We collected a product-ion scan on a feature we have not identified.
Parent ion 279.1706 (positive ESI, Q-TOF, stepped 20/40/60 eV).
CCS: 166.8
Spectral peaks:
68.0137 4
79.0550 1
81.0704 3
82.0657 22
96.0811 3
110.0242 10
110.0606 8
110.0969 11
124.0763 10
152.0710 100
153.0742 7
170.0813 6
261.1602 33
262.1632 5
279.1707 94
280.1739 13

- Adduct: [M+H]+
- Elemental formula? C15H22N2O3
- 2D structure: Cc1oc(C(C)C)nc1C(=O)N1CC2CCC(O)C2C1
